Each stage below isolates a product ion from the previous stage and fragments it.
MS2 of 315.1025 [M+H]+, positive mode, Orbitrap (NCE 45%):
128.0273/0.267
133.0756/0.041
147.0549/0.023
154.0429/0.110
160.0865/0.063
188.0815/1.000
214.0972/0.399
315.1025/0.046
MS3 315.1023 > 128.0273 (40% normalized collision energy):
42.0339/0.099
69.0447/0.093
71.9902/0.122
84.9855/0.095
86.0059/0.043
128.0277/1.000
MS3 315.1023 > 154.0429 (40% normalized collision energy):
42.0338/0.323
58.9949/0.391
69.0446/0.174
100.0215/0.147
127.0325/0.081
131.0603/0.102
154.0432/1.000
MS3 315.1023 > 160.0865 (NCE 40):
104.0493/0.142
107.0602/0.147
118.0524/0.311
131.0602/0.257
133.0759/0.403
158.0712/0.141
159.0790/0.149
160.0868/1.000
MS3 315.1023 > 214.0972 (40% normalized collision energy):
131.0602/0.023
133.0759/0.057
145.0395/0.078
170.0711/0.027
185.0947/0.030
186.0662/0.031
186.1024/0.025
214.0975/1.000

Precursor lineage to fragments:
C14H15N6OS+ -(C10H9N3O)-> C4H6N3S+
C14H15N6OS+ -(C8H7N3O)-> C6H8N3S+
C14H15N6OS+ -(C5H5N3OS)-> C9H10N3+
C14H15N6OS+ -(C2H3N3S)-> C12H12N3O+
Provide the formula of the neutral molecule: C14H14N6OS. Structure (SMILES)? c1coc(-c2ccc(N3CCN(c4nncs4)CC3)nn2)c1.
